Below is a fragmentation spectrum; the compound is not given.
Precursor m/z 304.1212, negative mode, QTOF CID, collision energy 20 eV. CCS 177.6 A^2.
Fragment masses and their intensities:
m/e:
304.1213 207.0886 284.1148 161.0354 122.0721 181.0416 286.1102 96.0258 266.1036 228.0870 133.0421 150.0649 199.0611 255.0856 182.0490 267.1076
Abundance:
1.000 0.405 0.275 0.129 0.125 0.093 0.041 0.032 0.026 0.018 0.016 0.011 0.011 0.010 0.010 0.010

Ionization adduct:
[M-H]-
Assigned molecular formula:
C14H16FN5O2
Which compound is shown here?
3-fluoro-N-{[(2R,5S)-5-(3-methyl-1H-1,2,4-triazol-5-yl)oxolan-2-yl]methyl}pyridine-4-carboxamide
What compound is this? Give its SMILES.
Cc1n[nH]c(C2CCC(CNC(=O)c3ccncc3F)O2)n1
